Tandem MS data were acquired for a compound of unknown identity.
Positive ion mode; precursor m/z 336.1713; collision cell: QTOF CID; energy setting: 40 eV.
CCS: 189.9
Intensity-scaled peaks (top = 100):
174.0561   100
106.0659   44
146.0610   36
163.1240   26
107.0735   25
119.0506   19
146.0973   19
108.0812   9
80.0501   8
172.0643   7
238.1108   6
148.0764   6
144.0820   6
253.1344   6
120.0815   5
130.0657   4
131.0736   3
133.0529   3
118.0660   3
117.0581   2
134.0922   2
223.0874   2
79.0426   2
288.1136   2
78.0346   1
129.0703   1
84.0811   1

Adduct [M+H]+ -> M = 336.1713 - 1.0073 = 335.1640 Da
Of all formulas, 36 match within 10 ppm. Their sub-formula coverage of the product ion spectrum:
C17H22FN3O3 -1.5 ppm, 95%
C20H21N3O2 +1.9 ppm, 99%
C15H22ClN7 +4.5 ppm, 95%
C17H25N3O2S -8.1 ppm, 95%
Fragment-based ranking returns C20H21N3O2; error = +1.9 ppm, RDBE = 12.
My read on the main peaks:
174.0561 C10H8NO2+, loss of C10H14N2
163.1240 C10H15N2+, loss of C10H7NO2
146.0973 C10H12N+, loss of C10H10N2O2
146.0610 C9H8NO+, loss of C11H14N2O
108.0812 C7H10N+, loss of C13H12N2O2
107.0735 C7H9N+, loss of C13H13N2O2
106.0659 C7H8N+, loss of C13H14N2O2
Fragment-to-structure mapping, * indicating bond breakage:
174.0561 *C(=O)c1cc2ccc(OC)cc2[nH]1
163.1240 *N(C1CC1)C(C)c1cccnc1
146.0610 *c1cc2ccc(OC)cc2[nH]1
108.0812 *C(C)c1cccnc1
With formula C20H21N3O2, the structure that explains the spectrum is COc1ccc2cc(C(=O)N(C3CC3)C(C)c3cccnc3)[nH]c2c1.
